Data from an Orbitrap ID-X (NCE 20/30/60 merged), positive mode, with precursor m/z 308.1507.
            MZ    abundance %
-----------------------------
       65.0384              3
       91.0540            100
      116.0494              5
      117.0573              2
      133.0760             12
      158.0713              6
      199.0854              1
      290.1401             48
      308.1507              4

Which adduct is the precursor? [M+H]+. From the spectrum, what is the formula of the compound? C17H17N5O. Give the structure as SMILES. Nc1nc(NCc2ccccc2)nc(-c2ccccc2CO)n1. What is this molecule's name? Ogerin.
